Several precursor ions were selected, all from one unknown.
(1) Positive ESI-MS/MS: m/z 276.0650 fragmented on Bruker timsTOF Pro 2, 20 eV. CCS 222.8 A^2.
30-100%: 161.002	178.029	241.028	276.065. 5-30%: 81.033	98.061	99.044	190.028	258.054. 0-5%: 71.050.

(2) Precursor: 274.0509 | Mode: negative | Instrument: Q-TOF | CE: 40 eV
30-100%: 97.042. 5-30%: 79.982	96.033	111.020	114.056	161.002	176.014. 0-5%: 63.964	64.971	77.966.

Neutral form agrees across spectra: 275.0577 from 276.0650 as [M+H]+; 275.0582 from 274.0509 as [M-H]-.
formula: C9H13N3O5S
fragments: from the [M-H]- precursor, 176.014 C4H6N3O3S-, 161.002 C4H5N2O3S-, 114.056 C5H8NO2-, 97.042 C4H5N2O-, 79.982 H2NO2S-
smiles: Cc1onc(N)c1S(=O)(=O)NC1CC(C(=O)O)C1
